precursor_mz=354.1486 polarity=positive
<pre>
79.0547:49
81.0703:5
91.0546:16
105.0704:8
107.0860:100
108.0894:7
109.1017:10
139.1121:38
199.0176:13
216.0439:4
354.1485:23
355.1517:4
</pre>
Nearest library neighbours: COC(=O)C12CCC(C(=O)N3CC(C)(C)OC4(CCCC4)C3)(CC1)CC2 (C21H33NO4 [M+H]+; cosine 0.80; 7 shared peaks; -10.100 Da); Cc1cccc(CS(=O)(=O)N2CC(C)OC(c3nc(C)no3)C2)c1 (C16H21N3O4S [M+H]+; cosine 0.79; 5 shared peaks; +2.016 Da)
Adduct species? [M+H]+
Which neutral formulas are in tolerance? C16H23N3O4S (+1.1 ppm), C13H24FN3O5S (-2.1 ppm), C13H22ClF2N5O2 (-4.8 ppm); 65 CHNOPSFCl formulas within 10 ppm
What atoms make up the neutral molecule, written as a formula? C16H23N3O4S
Peak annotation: 139.1121 C9H15O+; 109.1017 C8H13+; 107.0860 C8H11+; 91.0546 C7H7+; 79.0547 C6H7+
Inferred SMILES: CCOC(=O)Nc1scnc1C(=O)NC1C(C)C(OC)C12CCC2
Instrument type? Bruker timsTOF Pro 2
Collision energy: 20 eV
Collision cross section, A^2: 186.8
